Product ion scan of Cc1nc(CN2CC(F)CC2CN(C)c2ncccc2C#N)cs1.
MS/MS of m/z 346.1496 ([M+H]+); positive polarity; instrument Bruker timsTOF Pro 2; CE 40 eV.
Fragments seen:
70.9960:92 112.0221:999[C5H6NS+] 146.0719:44[C8H8N3+] 183.0798:32[C11H9N3+] 193.0799:28[C10H13N2S+] 198.1034:90[C12H12N3+] 204.0938:39[C11H11FN3+] 213.0861:204[C10H14FN2S+]
